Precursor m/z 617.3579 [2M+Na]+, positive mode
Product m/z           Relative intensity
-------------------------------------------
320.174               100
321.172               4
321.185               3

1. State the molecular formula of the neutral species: C18H23N3O
2. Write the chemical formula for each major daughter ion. 320.174 C18H23N3NaO+
3. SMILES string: Cn1ccc(CNC(=O)N2CCCC2Cc2ccccc2)c1
4. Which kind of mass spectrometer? Bruker timsTOF Pro 2
5. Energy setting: 60 eV
6. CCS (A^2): 243.3
